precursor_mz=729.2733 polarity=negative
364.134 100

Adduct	[2M-H]-
Neutral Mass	365.1409
Formula	C17H23N3O4S
Instrument	Bruker timsTOF Pro 2
Collision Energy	20 eV
Ccs	266.0
